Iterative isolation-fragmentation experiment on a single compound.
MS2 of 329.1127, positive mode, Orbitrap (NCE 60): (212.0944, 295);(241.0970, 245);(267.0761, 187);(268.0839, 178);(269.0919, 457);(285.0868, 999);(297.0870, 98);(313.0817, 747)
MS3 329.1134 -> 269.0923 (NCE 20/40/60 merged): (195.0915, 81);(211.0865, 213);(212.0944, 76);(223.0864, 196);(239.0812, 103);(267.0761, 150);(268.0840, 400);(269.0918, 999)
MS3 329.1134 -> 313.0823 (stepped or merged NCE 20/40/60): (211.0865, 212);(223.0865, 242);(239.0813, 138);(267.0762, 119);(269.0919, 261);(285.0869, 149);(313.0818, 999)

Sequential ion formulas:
C17H17N2O5+ -(C2H4O2)-> C15H13N2O3+
C17H17N2O5+ -(CH4)-> C16H13N2O5+
Ionized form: [M+H]+. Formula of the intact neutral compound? C17H16N2O5. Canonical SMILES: Oc1nc2cc(OC)c(OC)cc2c2c(C(=O)O)c(C)nc(C)c12.
